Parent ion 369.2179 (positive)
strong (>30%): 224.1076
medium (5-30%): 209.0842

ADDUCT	[M+H]+
NEUTRAL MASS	368.2100
FORMULA	C22H28N2O3
FRAGMENTS	224.1076 C15H14NO+, 209.0842 C14H11NO+
SMILES	c1ccc(Nc2ccccc2C(=O)NCC2(CO)CCOCC2)c(C)c1C
INSTRUMENT	Bruker timsTOF Pro 2
COLLISION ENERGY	40 eV
CCS	195.5
